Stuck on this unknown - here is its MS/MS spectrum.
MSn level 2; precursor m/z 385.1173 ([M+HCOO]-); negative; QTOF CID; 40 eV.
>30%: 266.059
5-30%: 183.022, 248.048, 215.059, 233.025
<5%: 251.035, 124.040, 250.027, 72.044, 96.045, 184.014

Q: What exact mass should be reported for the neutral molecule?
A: 340.1190
Q: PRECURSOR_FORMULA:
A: C17H22ClN2O6-
Q: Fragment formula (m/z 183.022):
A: C9H8ClO2-
Q: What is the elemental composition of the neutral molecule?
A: C16H21ClN2O4
Q: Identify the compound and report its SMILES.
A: CNC(=O)CC1(O)CCCN(C(=O)c2cc(Cl)cc(OC)c2)C1
